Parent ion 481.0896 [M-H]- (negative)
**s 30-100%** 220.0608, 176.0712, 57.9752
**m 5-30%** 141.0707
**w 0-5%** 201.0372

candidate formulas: C24H22N2O5S2 (-0.3 ppm), C14H24ClF5O10 (-1.9 ppm), C16H28Cl2O12 (+2.3 ppm), C12H17ClF6N10S (+3.7 ppm), C15H20ClF5N4O6 (-4.7 ppm); 232 CHNOPSFCl formulas within 5 ppm
formula: C24H22N2O5S2
fragments: 220.0608 C11H10NO4-; 176.0712 C10H10NO2-; 57.9752 CNS-
smiles: CC(=Cc1ccccc1)C=C1SC(=S)N(CCCC(=O)Nc2ccc(C(=O)O)c(O)c2)C1=O
instrument: Orbitrap ID-X
collision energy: NCE 45%
